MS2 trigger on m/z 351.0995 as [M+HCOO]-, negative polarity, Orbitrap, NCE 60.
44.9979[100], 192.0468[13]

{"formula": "C15H15FN2O4", "fragments": "192.0468 C10H7FNO2-; 44.9979 CHO2-", "smiles": "Cn1cc(C(=O)O)c(=O)c2cc(F)c(N3CCOCC3)cc21"}
